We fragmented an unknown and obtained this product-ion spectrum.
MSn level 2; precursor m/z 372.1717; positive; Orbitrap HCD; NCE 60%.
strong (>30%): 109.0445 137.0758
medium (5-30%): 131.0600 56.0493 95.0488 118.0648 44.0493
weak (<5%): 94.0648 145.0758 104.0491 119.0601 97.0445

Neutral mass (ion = [M+H]+): 372.1717 - 1.0073 = 371.1644 Da.
formula_candidates=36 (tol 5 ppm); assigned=C20H22FN3O3; error=-0.3 ppm; rdbe=11
Reading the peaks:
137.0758 C9H10F+, loss of C11H13N3O3
131.0600 C8H7N2+, loss of C12H16FNO3
118.0648 C8H8N+, loss of C12H15FN2O3
109.0445 C7H6F+, loss of C13H17N3O3; fluorobenzyl
95.0488 C6H7O+, loss of C14H16FN3O2
56.0493 C3H6N+, loss of C17H17FN2O3
44.0493 C2H6N+, loss of C18H17FN2O3
Fragmentation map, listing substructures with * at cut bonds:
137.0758 *C(C)(C)c1cccc(F)c1
56.0493 *NC(*)(C)C
Spectrum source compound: CC(C)(NCC(O)Cn1c(-c2ccccc2)noc1=O)c1cccc(F)c1, C20H22FN3O3.
